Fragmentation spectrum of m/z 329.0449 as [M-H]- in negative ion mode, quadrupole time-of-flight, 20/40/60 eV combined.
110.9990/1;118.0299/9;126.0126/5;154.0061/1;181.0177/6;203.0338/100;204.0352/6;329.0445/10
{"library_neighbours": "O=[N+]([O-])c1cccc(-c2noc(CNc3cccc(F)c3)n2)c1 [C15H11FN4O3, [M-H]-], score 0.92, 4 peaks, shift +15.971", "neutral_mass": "330.0520", "formula": "C15H11ClN4O3", "precursor_ion": "C15H10ClN4O3-", "rdbe": "12", "smiles": "O=[N+]([O-])c1cccc(-c2noc(CNc3ccc(Cl)cc3)n2)c1"}
